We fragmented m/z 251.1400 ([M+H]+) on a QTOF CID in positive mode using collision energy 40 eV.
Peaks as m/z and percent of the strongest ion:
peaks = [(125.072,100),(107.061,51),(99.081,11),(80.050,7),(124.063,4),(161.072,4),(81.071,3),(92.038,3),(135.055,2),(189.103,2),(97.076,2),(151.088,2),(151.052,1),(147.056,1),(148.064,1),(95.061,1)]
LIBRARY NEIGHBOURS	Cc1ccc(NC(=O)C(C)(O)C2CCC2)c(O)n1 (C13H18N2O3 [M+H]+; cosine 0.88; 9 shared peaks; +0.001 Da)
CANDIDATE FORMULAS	C11H23O4P (-2.7 ppm), C12H23ClO3 (-3.4 ppm), C13H18N2O3 (+3.9 ppm), C11H20F2N2S (+4.8 ppm), C8H19ClN6O (+7.3 ppm); 10 CHNOPSFCl formulas within 10 ppm
FORMULA	C13H18N2O3
SMILES	CC1OCCCC1C(=O)Nc1ccc(C)nc1O
